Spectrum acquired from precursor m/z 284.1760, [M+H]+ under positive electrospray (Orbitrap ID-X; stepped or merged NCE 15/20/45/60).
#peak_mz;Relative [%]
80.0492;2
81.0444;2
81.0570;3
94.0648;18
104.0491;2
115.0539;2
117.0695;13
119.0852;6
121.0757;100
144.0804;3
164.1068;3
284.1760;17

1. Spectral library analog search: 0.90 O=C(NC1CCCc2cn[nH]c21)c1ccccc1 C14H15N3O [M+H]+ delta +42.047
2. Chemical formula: C17H21N3O
3. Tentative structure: CCc1cccc(CC(=O)NC2CCCc3cn[nH]c32)c1
